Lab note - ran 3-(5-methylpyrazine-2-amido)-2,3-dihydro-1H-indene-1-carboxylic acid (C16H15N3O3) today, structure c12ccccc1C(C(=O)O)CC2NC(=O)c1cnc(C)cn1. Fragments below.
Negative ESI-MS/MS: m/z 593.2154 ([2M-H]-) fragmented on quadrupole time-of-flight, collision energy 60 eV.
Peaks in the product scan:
Tall at m/z 136.052 [C6H6N3O-], 252.113 [C15H14N3O-].
Medium at m/z 93.044 [C5H5N2-], 130.064, 130.067 [C9H8N-].
Ion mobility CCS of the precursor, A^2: 240.2
